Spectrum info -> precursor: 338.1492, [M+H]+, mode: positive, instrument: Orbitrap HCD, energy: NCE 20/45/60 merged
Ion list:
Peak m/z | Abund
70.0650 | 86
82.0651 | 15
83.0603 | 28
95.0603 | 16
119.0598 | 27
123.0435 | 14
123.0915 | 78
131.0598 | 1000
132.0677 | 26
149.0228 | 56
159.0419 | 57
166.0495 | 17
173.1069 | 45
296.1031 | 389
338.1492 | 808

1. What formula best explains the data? C19H19N3O3
2. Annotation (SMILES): CC(C)n1cnc2cc(CNC(=O)c3ccc4c(c3)OCO4)ccc21
3. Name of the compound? N-{[1-(PROPAN-2-YL)-1H-1,3-BENZODIAZOL-5-YL]METHYL}-2H-1,3-BENZODIOXOLE-5-CARBOXAMIDE
